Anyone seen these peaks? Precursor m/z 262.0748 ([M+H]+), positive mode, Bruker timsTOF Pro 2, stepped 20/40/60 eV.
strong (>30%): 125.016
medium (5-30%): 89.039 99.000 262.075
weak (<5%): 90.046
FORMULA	C13H12ClN3O
SMILES	CCc1nc(C#N)c(NCc2ccccc2Cl)o1
NAME	5-{[(2-chlorophenyl)methyl]amino}-2-ethyl-1,3-oxazole-4-carbonitrile
